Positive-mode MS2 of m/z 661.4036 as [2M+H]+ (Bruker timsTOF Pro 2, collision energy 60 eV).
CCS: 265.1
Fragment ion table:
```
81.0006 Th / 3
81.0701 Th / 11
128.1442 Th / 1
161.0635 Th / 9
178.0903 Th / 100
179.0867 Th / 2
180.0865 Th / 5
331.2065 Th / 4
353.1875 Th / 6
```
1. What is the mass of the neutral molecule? 330.1977
2. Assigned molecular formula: C16H30N2O3S
3. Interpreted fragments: 178.0903 C7H16NO2S+; 161.0635 C7H13O2S+; 81.0701 C6H9+; 81.0006 CH5O2S+
4. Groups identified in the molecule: sulfone; urea
5. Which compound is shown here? 3-(3,4-dimethylcyclohexyl)-1-[(1s,4s)-4-methanesulfonylcyclohexyl]urea
6. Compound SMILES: CC1CCC(NC(=O)NC2CCC(S(C)(=O)=O)CC2)CC1C
